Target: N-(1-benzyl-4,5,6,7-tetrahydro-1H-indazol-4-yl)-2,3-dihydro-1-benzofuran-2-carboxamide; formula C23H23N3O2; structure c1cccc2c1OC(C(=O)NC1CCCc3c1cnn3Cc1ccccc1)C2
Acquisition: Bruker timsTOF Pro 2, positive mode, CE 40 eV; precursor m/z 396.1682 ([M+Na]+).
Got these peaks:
m/z 211.124(100); 187.052(6); 186.054(4); 91.056(19).
